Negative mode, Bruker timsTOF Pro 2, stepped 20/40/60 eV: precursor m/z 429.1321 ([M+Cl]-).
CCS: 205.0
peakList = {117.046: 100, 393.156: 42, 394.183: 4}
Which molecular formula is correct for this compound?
C21H22N4O4
Peak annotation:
393.156 C21H21N4O4-, 117.046 C7H5N2-
Putative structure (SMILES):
c1ccc(NC(=O)CN(CC)CC(=O)Nc2ccc3c(c2)OCCO3)cc1C#N
